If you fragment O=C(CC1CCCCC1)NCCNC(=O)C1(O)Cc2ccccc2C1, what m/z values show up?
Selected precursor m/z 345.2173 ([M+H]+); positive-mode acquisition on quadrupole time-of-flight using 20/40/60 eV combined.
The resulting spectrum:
Tall, >30%:
221.1292 186.0922 87.0558 204.1026 345.2177 211.1451 168.1390 97.1019 143.0499 115.0549
Medium, 5-30%:
203.1184 125.0969
Collision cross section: 195.1
